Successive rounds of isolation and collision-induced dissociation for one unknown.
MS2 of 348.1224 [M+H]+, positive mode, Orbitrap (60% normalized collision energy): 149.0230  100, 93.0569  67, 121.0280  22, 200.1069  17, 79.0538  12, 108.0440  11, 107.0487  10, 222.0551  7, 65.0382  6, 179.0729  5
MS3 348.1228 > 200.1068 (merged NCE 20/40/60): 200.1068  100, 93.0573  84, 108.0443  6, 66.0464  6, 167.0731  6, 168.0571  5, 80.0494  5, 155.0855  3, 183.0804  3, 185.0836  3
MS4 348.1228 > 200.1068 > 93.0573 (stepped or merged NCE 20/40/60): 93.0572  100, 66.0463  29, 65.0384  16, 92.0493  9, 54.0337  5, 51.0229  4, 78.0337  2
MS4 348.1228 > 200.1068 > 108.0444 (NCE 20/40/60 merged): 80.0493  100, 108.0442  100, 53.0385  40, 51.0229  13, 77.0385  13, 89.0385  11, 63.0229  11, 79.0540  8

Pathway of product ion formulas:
C21H18NO4+ -(C8H4O3)-> C13H14NO+ -(C7H7O)-> C6H7N+
C21H18NO4+ -(C8H4O3)-> C13H14NO+ -(C7H8)-> C6H6NO+
Empirical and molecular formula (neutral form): C21H17NO4
Connectivity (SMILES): Cc1ccc(Oc2ccc(NC(=O)c3ccccc3C(=O)O)cc2)cc1
